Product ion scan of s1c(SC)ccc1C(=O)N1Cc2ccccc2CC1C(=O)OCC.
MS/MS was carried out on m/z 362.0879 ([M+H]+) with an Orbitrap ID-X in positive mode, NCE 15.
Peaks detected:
156.9777:1.00(C6H5OS2+) 204.1022:0.07(C12H14NO2+) 288.0517:0.07(C15H14NOS2+) 316.0463:0.05(C16H14NO2S2+) 362.0877:0.02(C18H20NO3S2+)
